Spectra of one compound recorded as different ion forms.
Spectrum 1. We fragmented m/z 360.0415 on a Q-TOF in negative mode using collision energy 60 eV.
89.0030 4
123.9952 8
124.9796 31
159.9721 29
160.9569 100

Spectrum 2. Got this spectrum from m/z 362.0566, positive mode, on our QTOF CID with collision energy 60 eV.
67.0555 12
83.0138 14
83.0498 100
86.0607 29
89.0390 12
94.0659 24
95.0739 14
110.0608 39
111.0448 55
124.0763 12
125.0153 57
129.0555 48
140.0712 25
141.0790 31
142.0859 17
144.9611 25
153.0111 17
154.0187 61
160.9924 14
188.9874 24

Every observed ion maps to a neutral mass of 361.0488 from 360.0415 as [M-H]-, 361.0493 from 362.0566 as [M+H]+.
Q: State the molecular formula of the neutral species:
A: C15H17Cl2NO5
Q: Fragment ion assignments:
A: from the [M+H]+ precursor, 129.0555 C6H9O3+, 125.0153 C7H6Cl+, 111.0448 C6H7O2+, 110.0608 C6H8NO+, 83.0498 C5H7O+
Q: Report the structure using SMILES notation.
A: OC(=O)CC1(NC(=O)C(C)Oc2ccc(Cl)cc2Cl)CCOC1
